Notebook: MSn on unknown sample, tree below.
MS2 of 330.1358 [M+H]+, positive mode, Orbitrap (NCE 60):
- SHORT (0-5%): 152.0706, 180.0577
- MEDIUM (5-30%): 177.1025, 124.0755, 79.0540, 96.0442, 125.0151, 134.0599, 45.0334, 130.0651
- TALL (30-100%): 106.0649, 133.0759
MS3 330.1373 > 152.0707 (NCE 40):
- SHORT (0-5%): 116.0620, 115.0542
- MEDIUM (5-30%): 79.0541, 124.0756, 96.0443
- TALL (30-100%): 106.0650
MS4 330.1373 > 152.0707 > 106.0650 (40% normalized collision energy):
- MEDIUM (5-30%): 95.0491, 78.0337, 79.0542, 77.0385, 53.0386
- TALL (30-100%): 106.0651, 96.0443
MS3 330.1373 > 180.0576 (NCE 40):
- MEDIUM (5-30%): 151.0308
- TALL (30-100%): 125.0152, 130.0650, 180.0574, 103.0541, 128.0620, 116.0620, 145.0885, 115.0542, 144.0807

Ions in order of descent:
C18H21ClN3O+ -(C8H10N2O)-> C10H11ClN+
{"formula": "C18H20ClN3O", "smiles": "CCc1cccnc1C(=O)N1CCNCC1c1cccc(Cl)c1"}
